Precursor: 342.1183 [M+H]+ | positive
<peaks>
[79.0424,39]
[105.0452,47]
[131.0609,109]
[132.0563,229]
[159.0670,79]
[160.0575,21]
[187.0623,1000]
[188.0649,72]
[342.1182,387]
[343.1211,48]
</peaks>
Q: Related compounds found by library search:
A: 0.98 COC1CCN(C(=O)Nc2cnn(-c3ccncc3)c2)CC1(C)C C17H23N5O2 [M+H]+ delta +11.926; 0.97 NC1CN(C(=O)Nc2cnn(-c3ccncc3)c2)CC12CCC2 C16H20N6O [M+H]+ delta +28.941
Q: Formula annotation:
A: C14H14F3N5O2
Q: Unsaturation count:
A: 9
Q: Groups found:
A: methoxy, urea, pyridine, pyrazole, trifluoromethyl
Q: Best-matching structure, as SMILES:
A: COC1(C(F)(F)F)CN(C(=O)Nc2cnn(-c3ccncc3)c2)C1
Q: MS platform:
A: Bruker timsTOF Pro 2
Q: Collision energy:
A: stepped 20/40/60 eV
Q: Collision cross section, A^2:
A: 183.5
